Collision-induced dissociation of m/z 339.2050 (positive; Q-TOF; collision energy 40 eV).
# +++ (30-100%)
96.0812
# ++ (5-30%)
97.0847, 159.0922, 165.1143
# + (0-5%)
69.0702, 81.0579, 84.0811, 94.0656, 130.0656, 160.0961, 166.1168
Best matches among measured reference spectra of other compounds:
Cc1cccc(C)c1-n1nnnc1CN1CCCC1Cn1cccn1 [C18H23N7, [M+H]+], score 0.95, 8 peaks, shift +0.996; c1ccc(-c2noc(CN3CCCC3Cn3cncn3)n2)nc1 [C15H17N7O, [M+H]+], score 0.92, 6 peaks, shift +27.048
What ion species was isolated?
[M+H]+
Neutral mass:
338.1967
Which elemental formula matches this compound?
C17H22N8
Give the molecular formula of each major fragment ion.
165.1143 C8H13N4+; 96.0812 C6H10N+
Number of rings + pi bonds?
11
Predicted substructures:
tertiary amine, benzene ring, pyrrolidine
SMILES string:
Cc1cccc(C)c1-n1nnnc1CN1CCCC1Cn1cncn1
Chemical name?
1-(2,6-dimethylphenyl)-5-({2-[(1H-1,2,4-triazol-1-yl)methyl]pyrrolidin-1-yl}methyl)-1H-1,2,3,4-tetrazole
